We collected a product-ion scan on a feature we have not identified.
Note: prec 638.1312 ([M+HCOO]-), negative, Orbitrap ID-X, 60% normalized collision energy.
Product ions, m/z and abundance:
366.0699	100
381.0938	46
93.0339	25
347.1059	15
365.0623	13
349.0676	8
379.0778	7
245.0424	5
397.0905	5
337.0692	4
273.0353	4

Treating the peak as [M+HCOO]- leaves a neutral of 638.1312 - 44.9982 = 593.1330 Da.
Of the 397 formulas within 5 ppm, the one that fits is C34H27NO5S2 (-0.1 ppm, RDBE 22).
Fragments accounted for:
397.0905 C25H17O3S-, loss of C10H11NO4S
337.0692 C23H13OS-, loss of C12H15NO6S
93.0339 C6H5O-, loss of C29H23NO6S2
Which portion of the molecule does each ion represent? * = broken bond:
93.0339 *Oc1ccc(*)cc1
Identified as COc1ccc(C(=O)c2ccccc2-c2ccc3c(c2)S(=O)(=O)Cc2cc(C(=O)NCc4ccc(C)cc4)sc2-3)cc1 (molecular formula C34H27NO5S2).
